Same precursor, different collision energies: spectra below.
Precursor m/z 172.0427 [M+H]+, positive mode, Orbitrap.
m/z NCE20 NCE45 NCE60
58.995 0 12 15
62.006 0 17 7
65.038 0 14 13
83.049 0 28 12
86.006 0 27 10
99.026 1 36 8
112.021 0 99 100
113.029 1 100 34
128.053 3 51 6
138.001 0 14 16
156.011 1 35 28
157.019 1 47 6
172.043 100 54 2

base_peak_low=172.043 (C7H10NO2S+); base_peak_high=112.021 (C5H6NS+)
formula	C7H9NO2S
smiles	CC(C)c1ncsc1C(=O)O
